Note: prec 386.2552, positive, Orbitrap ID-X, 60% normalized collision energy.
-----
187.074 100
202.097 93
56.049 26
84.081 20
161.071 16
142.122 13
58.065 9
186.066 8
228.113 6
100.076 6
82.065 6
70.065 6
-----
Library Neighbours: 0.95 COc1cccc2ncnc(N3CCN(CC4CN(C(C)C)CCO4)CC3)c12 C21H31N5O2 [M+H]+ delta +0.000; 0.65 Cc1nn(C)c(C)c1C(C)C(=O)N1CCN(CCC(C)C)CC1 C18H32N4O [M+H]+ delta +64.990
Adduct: [M]+
Formula: C23H34N2O3
Fragments: 84.081 C5H10N+; 58.065 C3H8N+; 56.049 C3H6N+
Smiles: COc1ccccc1C(CNC(=O)C1(C2CC2)CCOCC1)N1CCCCC1
